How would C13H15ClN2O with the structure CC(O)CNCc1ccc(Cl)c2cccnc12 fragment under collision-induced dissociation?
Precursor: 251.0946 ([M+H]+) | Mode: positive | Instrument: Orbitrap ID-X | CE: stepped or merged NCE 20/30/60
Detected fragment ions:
141.057 49 C10H7N+
176.026 100 C10H7ClN+
194.037 7
251.095 27 C13H16ClN2O+
